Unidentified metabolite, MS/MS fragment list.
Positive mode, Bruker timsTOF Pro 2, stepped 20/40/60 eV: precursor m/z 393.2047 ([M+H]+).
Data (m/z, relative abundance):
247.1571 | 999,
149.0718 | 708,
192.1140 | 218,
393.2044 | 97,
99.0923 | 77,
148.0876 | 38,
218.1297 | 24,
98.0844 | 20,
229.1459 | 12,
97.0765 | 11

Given [M+H]+, one obtains M = 393.2047 - 1.0073 = 392.1974 Da.
Mass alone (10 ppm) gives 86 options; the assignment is C21H24N6O2, error +3.4 ppm, RDBE 13.
Fragment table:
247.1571 C13H19N4O+, loss of C8H6N2O
192.1140 C10H14N3O+, loss of C11H11N3O
149.0718 C8H9N2O+, loss of C13H16N4O
148.0876 C8H10N3+, loss of C13H15N3O2
99.0923 C5H11N2+, loss of C16H14N4O2
Bond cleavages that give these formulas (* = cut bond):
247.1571 *CN1CCN(C(=O)c2[nH]nc3c2CCCC3)CC1
149.0718 *C(=O)c1[nH]nc2c1CCCC2
99.0923 *CN1CCN(*)CC1
The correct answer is 3-{4-[(3-phenyl-1,2,4-oxadiazol-5-yl)methyl]piperazine-1-carbonyl}-4,5,6,7-tetrahydro-2H-indazole, C21H24N6O2, SMILES O=C(c1[nH]nc2c1CCCC2)N1CCN(Cc2nc(-c3ccccc3)no2)CC1.
